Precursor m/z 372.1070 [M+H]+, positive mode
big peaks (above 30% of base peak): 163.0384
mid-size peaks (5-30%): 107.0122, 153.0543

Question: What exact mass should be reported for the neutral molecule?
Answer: 371.1005
Question: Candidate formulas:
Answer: C19H17NO7 (-2.1 ppm), C14H14N9O2P (-2.9 ppm), C21H11F2N5 (+4.0 ppm); 61 CHNOPSFCl formulas within 5 ppm
Question: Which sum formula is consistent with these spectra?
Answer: C19H17NO7
Question: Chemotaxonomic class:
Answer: Benzenoids > Benzene and substituted derivatives > Anilides
Question: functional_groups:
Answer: ester; amide; methoxy; benzene ring
Question: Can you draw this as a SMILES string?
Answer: COC(=O)c1ccc(C(=O)OC)c(NC(=O)c2ccc3c(c2)OCCO3)c1
Question: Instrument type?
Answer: Orbitrap ID-X
Question: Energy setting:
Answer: 60% (normalized)
